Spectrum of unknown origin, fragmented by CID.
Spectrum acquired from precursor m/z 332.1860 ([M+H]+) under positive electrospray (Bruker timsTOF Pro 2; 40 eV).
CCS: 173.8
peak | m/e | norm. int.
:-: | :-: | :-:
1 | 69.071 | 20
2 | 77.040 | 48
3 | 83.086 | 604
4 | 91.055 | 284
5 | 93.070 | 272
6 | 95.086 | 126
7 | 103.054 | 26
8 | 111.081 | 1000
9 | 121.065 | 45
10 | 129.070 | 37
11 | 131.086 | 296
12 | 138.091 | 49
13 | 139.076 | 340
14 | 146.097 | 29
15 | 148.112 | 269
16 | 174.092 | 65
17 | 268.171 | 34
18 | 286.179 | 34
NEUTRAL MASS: 331.1784
FRAGMENTS: 148.112 C10H14N+; 139.076 C8H11O2+; 131.086 C10H11+; 111.081 C7H11O+; 95.086 C7H11+; 93.070 C7H9+; 91.055 C7H7+; 83.086 C6H11+
DIAGNOSTIC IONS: 77.040 = phenyl
FORMULA: C19H25NO4
RDBE: 8
SMILES: CCC(CNC(=O)C12CCCC1OCC2)(C(=O)O)c1ccccc1
NAME: rac-2-({[(3aR,6aS)-hexahydro-2H-cyclopenta[b]furan-3a-yl]formamido}methyl)-2-phenylbutanoic acid
